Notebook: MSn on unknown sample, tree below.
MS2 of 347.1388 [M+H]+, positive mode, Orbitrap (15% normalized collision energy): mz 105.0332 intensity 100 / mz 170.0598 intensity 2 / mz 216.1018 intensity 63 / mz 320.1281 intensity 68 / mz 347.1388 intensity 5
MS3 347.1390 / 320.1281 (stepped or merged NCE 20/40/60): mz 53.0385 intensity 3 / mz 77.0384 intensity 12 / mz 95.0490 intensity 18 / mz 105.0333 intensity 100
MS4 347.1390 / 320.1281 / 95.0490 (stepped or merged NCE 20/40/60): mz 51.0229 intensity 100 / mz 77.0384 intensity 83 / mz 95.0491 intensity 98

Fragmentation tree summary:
C21H19N2O3+, minus CHN gives C20H18NO3+
{"formula": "C21H18N2O3", "smiles": "CCOC(=O)CC1(C#N)c2ccccc2C=CN1C(=O)c1ccccc1"}
